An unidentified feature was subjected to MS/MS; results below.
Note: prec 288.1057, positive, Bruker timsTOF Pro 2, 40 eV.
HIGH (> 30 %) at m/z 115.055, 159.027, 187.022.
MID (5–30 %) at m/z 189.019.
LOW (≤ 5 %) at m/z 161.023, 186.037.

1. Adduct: [M+H]+
2. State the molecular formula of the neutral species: C16H17NO2S
3. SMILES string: O=C(NC1CCCOC1)c1cscc1-c1ccccc1
4. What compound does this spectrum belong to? N-[(3R)-oxan-3-yl]-4-phenylthiophene-3-carboxamide
